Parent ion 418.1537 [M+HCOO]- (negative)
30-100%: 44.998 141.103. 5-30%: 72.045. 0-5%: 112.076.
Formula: C20H24ClN3O2
Groups: amide, urea, benzene ring, piperidine, aryl chloride
Smiles: CNC(=O)C1CCCN(C(=O)NC(C)c2ccc(Cl)c3ccccc23)C1
Instrument: Orbitrap ID-X
Collision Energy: 60% (normalized)
